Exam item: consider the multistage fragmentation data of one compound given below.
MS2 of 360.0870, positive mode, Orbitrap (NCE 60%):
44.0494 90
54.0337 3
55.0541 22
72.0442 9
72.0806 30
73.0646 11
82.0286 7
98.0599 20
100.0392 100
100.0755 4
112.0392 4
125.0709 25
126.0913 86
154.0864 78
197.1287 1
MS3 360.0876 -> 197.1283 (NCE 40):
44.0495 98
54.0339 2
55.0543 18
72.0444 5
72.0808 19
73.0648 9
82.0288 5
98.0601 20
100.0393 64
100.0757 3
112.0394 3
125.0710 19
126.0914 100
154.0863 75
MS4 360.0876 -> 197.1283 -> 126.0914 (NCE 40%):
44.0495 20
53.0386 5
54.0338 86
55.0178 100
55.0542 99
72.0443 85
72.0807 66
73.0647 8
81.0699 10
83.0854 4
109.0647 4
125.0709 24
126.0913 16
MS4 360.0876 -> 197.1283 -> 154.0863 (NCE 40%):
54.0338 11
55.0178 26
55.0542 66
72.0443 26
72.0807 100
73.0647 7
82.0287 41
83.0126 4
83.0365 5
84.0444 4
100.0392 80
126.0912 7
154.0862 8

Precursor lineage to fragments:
C15H20Cl2N3O3+ -(C5H3Cl2NO)-> C10H17N2O2+ -(C3H5NO)-> C7H12NO+
C15H20Cl2N3O3+ -(C5H3Cl2NO)-> C10H17N2O2+ -(C2H5N)-> C8H12NO2+
Question: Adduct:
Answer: [M+H]+
Question: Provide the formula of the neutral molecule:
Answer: C15H19Cl2N3O3
Question: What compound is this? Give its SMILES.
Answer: CN1CC(C(=O)NC(C)(C)COc2ncc(Cl)cc2Cl)CC1=O
